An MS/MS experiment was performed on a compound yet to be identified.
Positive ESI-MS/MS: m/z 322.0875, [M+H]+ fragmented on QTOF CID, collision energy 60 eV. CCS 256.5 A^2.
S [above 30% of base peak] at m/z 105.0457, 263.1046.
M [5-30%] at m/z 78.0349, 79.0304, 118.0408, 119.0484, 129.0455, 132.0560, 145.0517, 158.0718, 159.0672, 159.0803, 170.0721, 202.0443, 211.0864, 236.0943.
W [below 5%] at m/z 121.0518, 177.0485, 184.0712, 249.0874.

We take [M+H]+, so the intact neutral weighs 322.0875 - 1.0073 = 321.0802 Da.
How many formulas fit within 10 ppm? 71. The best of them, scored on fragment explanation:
C15H11N7S +1.7 ppm, 99%
C12H12FN7OS -1.8 ppm, 100%
C9H13F2N7O2S -5.4 ppm, 100%
Tied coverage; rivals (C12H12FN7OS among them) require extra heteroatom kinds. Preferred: C15H11N7S, +1.7 ppm, RDBE 14.
With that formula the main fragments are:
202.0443 C10H8N3S+, loss of C5H4N4
170.0721 C10H8N3+, loss of C5H4N4S
158.0718 C9H8N3+, loss of C6H4N4S
121.0518 C5H5N4+, loss of C10H7N3S
78.0349 C5H4N+, loss of C10H8N6S
These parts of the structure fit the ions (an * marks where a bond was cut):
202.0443 *Sc1cc(C)nc(-c2ccccn2)n1
170.0721 *c1cc(C)nc(-c2ccccn2)n1
158.0718 *c1cc(*)nc(-c2ccccn2)n1
121.0518 *c1nc2ncccn2n1
Record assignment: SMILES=Cc1cc(Sc2nc3ncccn3n2)nc(-c2ccccn2)n1; formula=C15H11N7S
